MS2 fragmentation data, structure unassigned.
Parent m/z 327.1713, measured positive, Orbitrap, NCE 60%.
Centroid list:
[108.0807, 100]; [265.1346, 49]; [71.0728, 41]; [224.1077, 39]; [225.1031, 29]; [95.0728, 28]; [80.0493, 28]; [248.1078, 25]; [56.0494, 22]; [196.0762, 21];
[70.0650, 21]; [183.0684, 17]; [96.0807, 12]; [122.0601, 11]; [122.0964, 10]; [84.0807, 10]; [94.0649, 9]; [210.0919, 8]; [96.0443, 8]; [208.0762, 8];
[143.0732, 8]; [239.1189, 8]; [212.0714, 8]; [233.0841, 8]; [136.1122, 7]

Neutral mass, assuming [M+H]+: 327.1713 - 1.0073 = 326.1640 Da.
Candidates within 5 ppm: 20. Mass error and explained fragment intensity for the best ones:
C16H23FN2O4 -0.5 ppm, 68%
C10H24FN6O3P +2.7 ppm, 95%
C19H22N2O3 +3.0 ppm, 94%
C9H20F2N8O3 +4.2 ppm, 89%
Fragment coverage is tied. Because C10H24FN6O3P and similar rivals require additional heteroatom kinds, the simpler C19H22N2O3 is chosen (+3.0 ppm; RDBE 10).
Major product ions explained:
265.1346 C17H17N2O+, loss of C2H6O2
248.1078 C17H14NO+, loss of C2H9NO2
224.1077 C15H14NO+, loss of C4H9NO2
108.0807 C7H10N+, loss of C12H13NO3
95.0728 C6H9N+, loss of C13H14NO3
80.0493 C5H6N+, loss of C14H17NO3
71.0728 C4H9N+, loss of C15H14NO3
Chemical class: Indoles and derivatives
The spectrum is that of Humantenmine, C19H22N2O3, SMILES CCC1=NC2CC3(C(=O)N(OC)c4ccccc43)C3CC1C2CO3.
